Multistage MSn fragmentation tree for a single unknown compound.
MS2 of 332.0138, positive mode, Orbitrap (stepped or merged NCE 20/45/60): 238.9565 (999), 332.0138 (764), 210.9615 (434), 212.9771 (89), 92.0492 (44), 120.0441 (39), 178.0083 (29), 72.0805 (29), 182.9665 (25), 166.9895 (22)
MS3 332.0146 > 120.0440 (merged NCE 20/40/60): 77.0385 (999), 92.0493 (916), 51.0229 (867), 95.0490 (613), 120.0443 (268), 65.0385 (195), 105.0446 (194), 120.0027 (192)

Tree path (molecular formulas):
C16H11ClNO3S+ -(C9H5ClO2S)-> C7H6NO+
Adduct: [M+H]+. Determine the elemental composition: C16H10ClNO3S. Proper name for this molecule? 7-chloro-N-phenylthieno[2,3-f][1,3]benzodioxole-6-carboxamide. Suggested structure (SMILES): c12cc3c(Cl)c(C(=O)Nc4ccccc4)sc3cc1OCO2.
